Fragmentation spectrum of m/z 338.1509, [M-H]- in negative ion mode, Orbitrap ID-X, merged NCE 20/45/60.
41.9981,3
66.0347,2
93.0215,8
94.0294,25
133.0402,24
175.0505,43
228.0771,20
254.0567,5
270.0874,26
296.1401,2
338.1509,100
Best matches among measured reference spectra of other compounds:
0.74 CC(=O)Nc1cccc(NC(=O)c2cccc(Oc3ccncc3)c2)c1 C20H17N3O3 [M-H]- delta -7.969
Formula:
C19H21N3O3
Key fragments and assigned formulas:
270.0874 C14H12N3O3-; 175.0505 C9H7N2O2-; 94.0294 C5H4NO-
Elucidated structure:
CC(=O)Nc1cccc(NC(=O)c2ccnc(OC3CCCC3)c2)c1
